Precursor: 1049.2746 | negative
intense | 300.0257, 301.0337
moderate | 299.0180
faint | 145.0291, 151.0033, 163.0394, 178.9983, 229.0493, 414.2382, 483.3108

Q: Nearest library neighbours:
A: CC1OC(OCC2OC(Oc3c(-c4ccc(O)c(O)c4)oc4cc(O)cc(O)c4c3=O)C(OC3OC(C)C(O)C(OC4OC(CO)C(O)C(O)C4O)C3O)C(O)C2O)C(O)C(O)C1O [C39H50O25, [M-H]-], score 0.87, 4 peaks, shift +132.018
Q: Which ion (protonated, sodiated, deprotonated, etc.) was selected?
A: [M-H]-
Q: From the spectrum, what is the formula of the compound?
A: C47H54O27
Q: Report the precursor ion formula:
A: C47H53O27-
Q: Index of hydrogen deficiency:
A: 21
Q: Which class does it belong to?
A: Phenylpropanoids and polyketides > Flavonoids > Flavonoid glycosides
Q: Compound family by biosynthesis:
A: Shikimates and Phenylpropanoids; Flavonoids
Q: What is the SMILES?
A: CC1OC(OCC2OC(Oc3c(-c4ccc(O)c(O)c4)oc4cc(O)cc(O)c4c3=O)C(OC(=O)C=Cc3ccc(O)cc3)C(OC3OCC(O)C(O)C3O)C2O)C(O)C(OC2OC(CO)C(O)C(O)C2O)C1O
Q: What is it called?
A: Camelliquercetiside A
Q: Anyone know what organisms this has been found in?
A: Camellia sinensis
Q: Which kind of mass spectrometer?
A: Orbitrap ID-X
Q: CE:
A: 30% (normalized)
